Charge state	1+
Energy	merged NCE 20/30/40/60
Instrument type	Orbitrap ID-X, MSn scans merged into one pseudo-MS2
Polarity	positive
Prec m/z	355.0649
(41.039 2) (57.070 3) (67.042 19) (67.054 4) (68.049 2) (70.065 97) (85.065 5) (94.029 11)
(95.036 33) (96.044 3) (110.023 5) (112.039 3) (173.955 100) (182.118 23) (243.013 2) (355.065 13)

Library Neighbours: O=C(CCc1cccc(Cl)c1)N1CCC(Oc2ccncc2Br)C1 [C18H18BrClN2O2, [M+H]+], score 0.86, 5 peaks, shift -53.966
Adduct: [M+H]+
Neutral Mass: 354.0579
Formula: C15H19BrN2O3
Diagnostic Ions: 70.065 = pyrrolinium (proline/pyrrolidine immonium); 57.070 = butyl cation
Smiles: O=C(C1CCOCC1)N1CCC(Oc2ccncc2Br)C1
